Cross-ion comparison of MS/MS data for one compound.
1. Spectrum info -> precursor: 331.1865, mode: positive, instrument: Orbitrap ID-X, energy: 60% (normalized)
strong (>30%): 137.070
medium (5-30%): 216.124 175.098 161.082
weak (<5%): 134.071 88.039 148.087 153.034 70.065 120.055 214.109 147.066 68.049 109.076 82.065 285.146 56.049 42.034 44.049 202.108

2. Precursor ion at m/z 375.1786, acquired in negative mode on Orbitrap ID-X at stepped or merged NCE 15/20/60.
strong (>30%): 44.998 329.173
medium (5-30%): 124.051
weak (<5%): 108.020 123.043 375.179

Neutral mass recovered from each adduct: 330.1792 from 331.1865 as [M+H]+; 330.1804 from 375.1786 as [M+HCOO]-.
Formula: C16H22N6O2
Fragments: from the [M+H]+ precursor, 216.124 C11H14N5+, 175.098 C9H11N4+, 161.082 C8H9N4+, 137.070 C7H9N2O+, 134.071 C7H8N3+
Smiles: O=C(C)Nc1cnn(C2CCN(C(=O)c3c(C)nn(C)c3C)C2)c1
